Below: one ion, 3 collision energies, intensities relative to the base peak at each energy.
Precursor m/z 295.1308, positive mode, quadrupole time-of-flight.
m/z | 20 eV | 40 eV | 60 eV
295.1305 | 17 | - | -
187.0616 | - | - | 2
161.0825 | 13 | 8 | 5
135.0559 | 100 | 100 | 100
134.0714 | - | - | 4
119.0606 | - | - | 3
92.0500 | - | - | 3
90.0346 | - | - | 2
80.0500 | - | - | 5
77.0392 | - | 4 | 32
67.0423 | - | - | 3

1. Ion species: [M+H]+
2. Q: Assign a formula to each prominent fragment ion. 161.0825 C8H9N4+; 135.0559 C7H7N2O+; 77.0392 C6H5+
3. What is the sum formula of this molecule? C15H14N6O
4. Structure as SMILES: O=C(Nc1cccc(-c2nnc[nH]2)c1)c1n[nH]c2c1CCC2
